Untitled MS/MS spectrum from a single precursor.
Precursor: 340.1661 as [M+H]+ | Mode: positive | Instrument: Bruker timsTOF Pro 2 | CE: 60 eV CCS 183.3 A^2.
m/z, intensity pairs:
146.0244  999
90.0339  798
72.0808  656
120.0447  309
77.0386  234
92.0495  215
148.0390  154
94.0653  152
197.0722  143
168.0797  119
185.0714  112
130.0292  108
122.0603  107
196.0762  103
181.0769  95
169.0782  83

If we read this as [M+H]+, the neutral should be 340.1661 - 1.0073 = 339.1588 Da.
We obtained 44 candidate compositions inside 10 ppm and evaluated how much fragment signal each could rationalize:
C19H21N3O3 +1.6 ppm, 100%
C17H26NO4P -3.3 ppm, 98%
C12H18FN9O2 +6.1 ppm, 98%
Formula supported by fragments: C19H21N3O3, +1.6 ppm, RDBE 11.
Sub-formulas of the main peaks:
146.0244 C8H4NO2+, loss of C11H18N2O
120.0447 C7H6NO+, loss of C12H16N2O2
90.0339 C6H4N+, loss of C13H18N2O3
77.0386 C6H5+, loss of C13H17N3O3; phenyl
72.0808 C4H10N+, loss of C15H12N2O3
The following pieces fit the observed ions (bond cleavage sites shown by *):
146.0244 *C(=O)Nc1ccccc1C(*)=O
120.0447 *c1noc2c1CCCC2
90.0339 *Nc1ccccc1*
77.0386 *c1ccccc1*
Final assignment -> N-[2-(pyrrolidine-1-carbonyl)phenyl]-4,5,6,7-tetrahydro-1,2-benzoxazole-3-carboxamide, C19H21N3O3, O=C(Nc1ccccc1C(=O)N1CCCC1)c1noc2c1CCCC2
